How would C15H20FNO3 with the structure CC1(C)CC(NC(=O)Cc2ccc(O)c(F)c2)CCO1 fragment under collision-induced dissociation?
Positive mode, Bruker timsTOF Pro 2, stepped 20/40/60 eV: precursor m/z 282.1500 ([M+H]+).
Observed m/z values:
[125.0399,100][C7H6FO+] [282.1500,83][C15H21FNO3+] [170.0617,77][C8H9FNO2+] [74.0601,65][C3H8NO+] [226.0876,61][C11H13FNO3+] [95.0857,52][C7H11+] [113.0962,26][C7H13O+] [69.0693,12][C5H9+] [77.0386,11][C6H5+] [105.0338,9][C7H5O+] [109.0649,9][C7H9O+] [67.0540,8][C5H7+] [81.0694,5][C6H9+] [83.0861,4][C6H11+] [173.1292,4] [79.0548,3][C6H7+]
